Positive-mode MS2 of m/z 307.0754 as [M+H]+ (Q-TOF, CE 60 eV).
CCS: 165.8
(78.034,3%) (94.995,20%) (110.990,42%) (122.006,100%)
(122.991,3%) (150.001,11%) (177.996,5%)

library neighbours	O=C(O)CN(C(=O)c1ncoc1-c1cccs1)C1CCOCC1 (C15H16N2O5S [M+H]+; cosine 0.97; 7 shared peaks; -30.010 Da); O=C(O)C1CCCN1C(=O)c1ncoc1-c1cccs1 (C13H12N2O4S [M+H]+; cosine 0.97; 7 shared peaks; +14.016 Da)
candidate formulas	C14H20ClFS2 (+0.7 ppm), C14H14N2O4S (+2.3 ppm), C11H18ClF3O2S (+4.3 ppm), C15H15O5P (+7.9 ppm); 70 CHNOPSFCl formulas within 10 ppm
formula	C14H14N2O4S
smiles	O=C(NC1(C(=O)O)CCCC1)c1ncoc1-c1cccs1
